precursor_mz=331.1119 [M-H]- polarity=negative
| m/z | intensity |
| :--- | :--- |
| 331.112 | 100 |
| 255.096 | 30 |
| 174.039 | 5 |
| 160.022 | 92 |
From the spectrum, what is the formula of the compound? C17H20N2O3S
For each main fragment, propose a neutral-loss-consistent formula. 255.096 C15H15N2S-; 174.039 C10H8NS-; 160.022 C9H6NS-
Can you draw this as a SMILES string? COCC1(C(=O)O)CCN(Cc2ncc(-c3ccccc3)s2)C1
Which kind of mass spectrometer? Bruker timsTOF Pro 2
Which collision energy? 20 eV
Collision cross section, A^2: 254.7
